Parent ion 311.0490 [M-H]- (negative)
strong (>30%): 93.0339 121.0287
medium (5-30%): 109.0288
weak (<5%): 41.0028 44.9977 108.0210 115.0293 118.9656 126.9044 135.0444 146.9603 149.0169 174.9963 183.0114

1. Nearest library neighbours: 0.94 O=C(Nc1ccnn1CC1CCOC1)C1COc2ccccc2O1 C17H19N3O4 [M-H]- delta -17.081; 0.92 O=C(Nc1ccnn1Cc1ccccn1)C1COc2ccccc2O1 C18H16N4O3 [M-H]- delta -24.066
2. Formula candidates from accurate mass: C14H14FO5P (0.0 ppm), C16H12N2O3S (-1.9 ppm), C10H14ClF5O3 (+3.6 ppm), C10H17ClF4O2S (-3.6 ppm); 40 CHNOPSFCl formulas within 5 ppm
3. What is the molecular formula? C16H12N2O3S
4. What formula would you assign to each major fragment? 121.0287 C7H5O2-, 109.0288 C6H5O2-, 93.0339 C6H5O-
5. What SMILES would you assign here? O=C(Nc1ccc2ncsc2c1)C1COc2ccccc2O1
6. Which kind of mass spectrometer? Orbitrap ID-X
7. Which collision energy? 60% (normalized)
